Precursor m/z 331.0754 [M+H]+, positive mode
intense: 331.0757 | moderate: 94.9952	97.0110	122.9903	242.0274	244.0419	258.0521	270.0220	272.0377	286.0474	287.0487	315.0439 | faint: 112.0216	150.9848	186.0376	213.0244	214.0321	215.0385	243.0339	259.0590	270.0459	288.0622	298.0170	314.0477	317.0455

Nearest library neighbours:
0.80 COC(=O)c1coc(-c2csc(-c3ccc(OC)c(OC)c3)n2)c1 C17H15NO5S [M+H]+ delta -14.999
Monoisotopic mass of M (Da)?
330.0674
Formula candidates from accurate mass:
C10H20Cl2N4O2S (-0.8 ppm), C16H14N2O4S (+2.1 ppm), C17H15O5P (+7.3 ppm); 93 CHNOPSFCl formulas within 10 ppm
What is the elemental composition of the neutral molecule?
C16H14N2O4S
Please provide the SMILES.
s1cc(-c2cc(C(N)=O)co2)nc1-c1ccc(OC)c(OC)c1
What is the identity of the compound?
5-[2-(3,4-dimethoxyphenyl)-1,3-thiazol-4-yl]furan-3-carboxamide
MS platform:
Bruker timsTOF Pro 2
CE:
20/40/60 eV combined
Collision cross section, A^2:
180.5
